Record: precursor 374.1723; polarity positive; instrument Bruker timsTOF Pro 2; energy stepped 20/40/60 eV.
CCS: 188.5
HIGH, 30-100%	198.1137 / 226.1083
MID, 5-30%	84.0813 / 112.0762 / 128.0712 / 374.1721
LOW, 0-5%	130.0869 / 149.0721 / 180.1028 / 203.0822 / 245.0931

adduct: [M+H]+
neutral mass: 373.1638
formula: C19H23N3O5
groups: carboxylic acid, amide, methoxy, benzene ring, piperidine
smiles: n1c(-c2ccc(OC)cc2)noc1CCCC(=O)N1CCCC(C(=O)O)C1
